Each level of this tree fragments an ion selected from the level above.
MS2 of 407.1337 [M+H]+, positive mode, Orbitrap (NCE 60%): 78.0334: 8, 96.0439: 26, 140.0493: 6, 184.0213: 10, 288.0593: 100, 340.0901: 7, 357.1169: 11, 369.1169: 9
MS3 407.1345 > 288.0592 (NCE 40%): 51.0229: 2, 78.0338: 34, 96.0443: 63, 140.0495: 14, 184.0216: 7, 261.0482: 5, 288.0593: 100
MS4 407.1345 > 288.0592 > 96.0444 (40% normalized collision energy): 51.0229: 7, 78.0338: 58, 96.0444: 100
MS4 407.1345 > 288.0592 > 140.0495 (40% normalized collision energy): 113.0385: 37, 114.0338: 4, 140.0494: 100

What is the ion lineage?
C22H20FN4OS+ -(C5H10FNO)-> C17H10N3S+
{"formula": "C22H19FN4OS", "smiles": "OCC1(F)CCN(c2nc(-c3ccccn3)nc3scc(-c4ccccc4)c23)C1"}
